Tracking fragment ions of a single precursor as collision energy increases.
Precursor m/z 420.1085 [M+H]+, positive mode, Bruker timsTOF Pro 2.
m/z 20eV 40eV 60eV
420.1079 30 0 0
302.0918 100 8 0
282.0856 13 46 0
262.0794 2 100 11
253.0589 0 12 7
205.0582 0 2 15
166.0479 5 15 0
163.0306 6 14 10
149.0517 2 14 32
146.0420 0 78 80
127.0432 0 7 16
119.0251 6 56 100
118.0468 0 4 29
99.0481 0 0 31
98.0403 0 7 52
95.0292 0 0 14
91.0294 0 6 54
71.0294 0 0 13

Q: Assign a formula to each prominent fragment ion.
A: 166.0479 C6H7F3NO+; 163.0306 C8H4FN2O+; 118.0468 C5H6F2N+; 95.0292 C6H4F+; 91.0294 C5H3N2+
Q: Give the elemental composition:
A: C19H13F4N5O2
Q: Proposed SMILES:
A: N#Cc1ccc(C(=O)N2CCC(c3nc(-c4cccc(F)c4)no3)(C(F)(F)F)C2)[nH]1
